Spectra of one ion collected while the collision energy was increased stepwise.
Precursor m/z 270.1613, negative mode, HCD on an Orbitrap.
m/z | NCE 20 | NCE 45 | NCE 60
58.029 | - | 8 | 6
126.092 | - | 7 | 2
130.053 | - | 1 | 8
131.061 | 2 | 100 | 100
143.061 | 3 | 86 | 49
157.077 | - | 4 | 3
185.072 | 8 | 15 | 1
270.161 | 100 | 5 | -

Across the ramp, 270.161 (C16H20N3O-) is the base peak at the low end and 131.061 (C8H7N2-) at the high end.
- which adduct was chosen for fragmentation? [M-H]-
- Assign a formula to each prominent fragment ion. 185.072 C11H9N2O-, 143.061 C9H7N2-, 131.061 C8H7N2-
- From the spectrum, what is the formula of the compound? C16H21N3O
- Structural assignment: N(C(=O)CCCc1nc2ccccc2[nH]1)C1CCCC1
